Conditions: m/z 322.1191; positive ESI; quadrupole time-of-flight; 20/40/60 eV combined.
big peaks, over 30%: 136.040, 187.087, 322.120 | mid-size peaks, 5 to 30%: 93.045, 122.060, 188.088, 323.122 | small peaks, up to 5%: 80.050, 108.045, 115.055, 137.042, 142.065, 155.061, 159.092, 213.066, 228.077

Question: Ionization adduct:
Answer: [M+H]+
Question: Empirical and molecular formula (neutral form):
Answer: C18H15N3O3
Question: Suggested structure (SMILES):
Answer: Cc1ccc(C(=O)Nc2ccc(Oc3ccccc3)nc2)c(=O)[nH]1
